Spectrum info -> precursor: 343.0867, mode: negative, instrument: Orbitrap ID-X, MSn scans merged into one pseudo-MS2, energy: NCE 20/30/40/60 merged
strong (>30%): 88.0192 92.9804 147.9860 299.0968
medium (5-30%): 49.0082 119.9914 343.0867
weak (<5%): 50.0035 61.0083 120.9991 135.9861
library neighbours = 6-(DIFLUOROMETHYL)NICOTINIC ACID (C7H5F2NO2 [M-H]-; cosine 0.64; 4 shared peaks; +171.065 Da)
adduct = [M-H]-
formula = C16H16N4O3S
fragments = 299.0968 C15H15N4OS-, 147.9860 C7H2NOS-, 49.0082 C4H-
smiles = Cn1nccc1CN(C(=O)c1cc2scc(C(=O)O)c2[nH]1)C1CC1
